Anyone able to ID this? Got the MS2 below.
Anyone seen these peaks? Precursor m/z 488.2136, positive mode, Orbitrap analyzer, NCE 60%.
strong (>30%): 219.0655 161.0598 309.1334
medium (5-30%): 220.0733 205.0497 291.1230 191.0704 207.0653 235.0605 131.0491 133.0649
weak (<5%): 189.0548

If [M+NH4]+ is correct, the neutral compound is 488.2136 - 18.0338 = 470.1798 Da.
How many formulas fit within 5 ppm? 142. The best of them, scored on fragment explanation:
C23H34O6S2 +0.2 ppm, 100%
C21H28F2N4O4S -0.3 ppm, 100%
C23H26N4O7 -0.8 ppm, 100%
C17H27N8O6P +1.4 ppm, 100%
C22H30O11 +2.0 ppm, 100%
Coverage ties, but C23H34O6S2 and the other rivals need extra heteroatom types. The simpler C22H30O11 is right (+2.0 ppm; RDBE 8).
Given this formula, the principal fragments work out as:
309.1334 C16H21O6+, loss of C6H13NO5
291.1230 C16H19O5+, loss of C6H15NO6
220.0733 C12H12O4+, loss of C10H22NO7
219.0655 C12H11O4+, loss of C10H23NO7
205.0497 C11H9O4+, loss of C11H25NO7
191.0704 C11H11O3+, loss of C11H23NO8
161.0598 C10H9O2+, loss of C12H25NO9
Portions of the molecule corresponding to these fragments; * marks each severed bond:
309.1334 *OC(C)(C)C(O)Cc1c(OC)cc2oc(=O)ccc2c1OC
291.1230 *C(C)(C)C(O)Cc1c(OC)cc2oc(=O)ccc2c1OC
220.0733 *Cc1c(OC)cc2oc(=O)ccc2c1OC
219.0655 *Cc1c(OC)cc2oc(=O)ccc2c1OC
ID: COc1cc2oc(=O)ccc2c(OC)c1CC(O)C(C)(C)OC1OC(CO)C(O)C(O)C1O  FORMULA: C22H30O11
Assign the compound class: Fatty Acyls / Fatty acyl glycosides
